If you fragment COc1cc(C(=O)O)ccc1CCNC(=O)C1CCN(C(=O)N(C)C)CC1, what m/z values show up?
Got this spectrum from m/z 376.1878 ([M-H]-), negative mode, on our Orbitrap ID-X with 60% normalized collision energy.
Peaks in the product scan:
106.0415 100
41.9979 44 CNO-
110.0602 20 C6H8NO-
118.0655 9 C8H8N-
92.0497 8 C6H6N-
113.0714 7 C5H9N2O-
177.0784 7
116.0494 6 C8H6N-
87.0558 6 C3H7N2O-
125.0710 5 C6H9N2O-
